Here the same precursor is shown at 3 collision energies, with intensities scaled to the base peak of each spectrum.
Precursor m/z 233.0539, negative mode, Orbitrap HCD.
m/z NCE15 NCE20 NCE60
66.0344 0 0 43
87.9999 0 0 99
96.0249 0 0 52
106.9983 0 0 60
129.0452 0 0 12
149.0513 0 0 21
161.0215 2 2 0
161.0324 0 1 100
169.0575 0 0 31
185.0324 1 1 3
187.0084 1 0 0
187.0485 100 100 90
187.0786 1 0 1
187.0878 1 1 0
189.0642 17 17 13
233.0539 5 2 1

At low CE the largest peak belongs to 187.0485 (C8H6F3N2-); by high CE, 161.0324 (C6H4F3N2-) is largest.
{"adduct": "[M-H]-", "fragments": "189.0642 C8H8F3N2-; 187.0485 C8H6F3N2-; 169.0575 C8H7F2N2-; 161.0324 C6H4F3N2-; 149.0513 C8H6FN2-; 129.0452 C8H5N2-", "formula": "C9H9F3N2O2", "name": "2-(trifluoromethyl)-5H,6H,7H,8H-imidazo[1,2-a]pyridine-3-carboxylic acid", "smiles": "O=C(O)c1c(C(F)(F)F)nc2n1CCCC2"}
